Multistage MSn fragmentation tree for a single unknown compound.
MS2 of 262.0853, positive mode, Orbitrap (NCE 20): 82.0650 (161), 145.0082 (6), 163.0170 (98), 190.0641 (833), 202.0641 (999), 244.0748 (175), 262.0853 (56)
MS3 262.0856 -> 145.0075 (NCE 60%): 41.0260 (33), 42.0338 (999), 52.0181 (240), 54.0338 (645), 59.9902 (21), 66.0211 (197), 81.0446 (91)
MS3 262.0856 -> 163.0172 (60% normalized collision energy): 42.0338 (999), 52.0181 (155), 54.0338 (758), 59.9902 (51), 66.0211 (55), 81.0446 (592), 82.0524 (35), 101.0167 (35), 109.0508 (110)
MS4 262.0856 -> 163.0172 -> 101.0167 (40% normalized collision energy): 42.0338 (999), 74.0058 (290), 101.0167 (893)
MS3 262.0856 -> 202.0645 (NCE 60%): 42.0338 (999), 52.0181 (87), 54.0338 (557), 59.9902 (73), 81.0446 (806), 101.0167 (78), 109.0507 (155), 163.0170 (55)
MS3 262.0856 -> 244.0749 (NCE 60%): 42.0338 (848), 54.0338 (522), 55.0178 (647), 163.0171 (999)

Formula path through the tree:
C9H16N3O4S+ -(C5H11NO2)-> C4H5N2O2S+
C9H16N3O4S+ -(C2H4O2)-> C7H12N3O2S+
C9H16N3O4S+ -(H2O)-> C9H14N3O3S+
Adduct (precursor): [M+H]+
What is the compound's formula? C9H15N3O4S
Propose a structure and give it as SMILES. CCN(CCC(=O)O)S(=O)(=O)c1cn(C)cn1
